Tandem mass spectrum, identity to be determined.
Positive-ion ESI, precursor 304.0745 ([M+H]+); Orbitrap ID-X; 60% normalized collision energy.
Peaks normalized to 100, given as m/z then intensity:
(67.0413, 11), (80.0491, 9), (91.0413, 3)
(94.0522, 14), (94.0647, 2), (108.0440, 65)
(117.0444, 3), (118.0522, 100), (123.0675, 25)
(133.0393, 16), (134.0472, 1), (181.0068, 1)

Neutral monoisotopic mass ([M+H]+): 304.0745 - 1.0073 = 303.0672 Da
28 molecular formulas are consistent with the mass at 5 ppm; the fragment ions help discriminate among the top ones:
C14H13N3O3S -1.8 ppm, 100%
C11H11F2N3O5 +1.8 ppm, 100%
C12H7F2N7O -2.6 ppm, 100%
On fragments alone C14H13N3O3S and C11H11F2N3O5 are a draw. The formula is C14H13N3O3S (-1.8 ppm, RDBE 10).
Working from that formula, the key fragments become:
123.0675 C7H9NO+, loss of C7H5N2O2S
118.0522 C7H6N2+, loss of C7H8NO3S
117.0444 C7H5N2+, loss of C7H9NO3S
108.0440 C6H6NO+, loss of C8H8N2O2S
80.0491 C5H6N+, loss of C9H8N2O3S
Substructures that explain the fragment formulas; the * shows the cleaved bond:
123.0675 *Nc1ccccc1OC
118.0522 *c1c[nH]c2ncccc12
117.0444 *c1c[nH]c2ncccc12
108.0440 *Nc1ccccc1O*
Record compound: N-(2-methoxyphenyl)-1H-pyrrolo[2,3-b]pyridine-3-sulfonamide [C14H13N3O3S] COc1ccccc1NS(=O)(=O)c1c[nH]c2ncccc12
